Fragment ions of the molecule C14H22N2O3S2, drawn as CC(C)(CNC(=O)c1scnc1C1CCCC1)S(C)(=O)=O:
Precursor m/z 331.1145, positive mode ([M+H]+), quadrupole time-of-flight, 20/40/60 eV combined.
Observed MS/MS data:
add_peak(331.1157, 100)
add_peak(251.1221, 44)
add_peak(155.0279, 12)
add_peak(154.0691, 20)
add_peak(153.0122, 12)
add_peak(152.0497, 7)
Ion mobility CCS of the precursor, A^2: 177.0
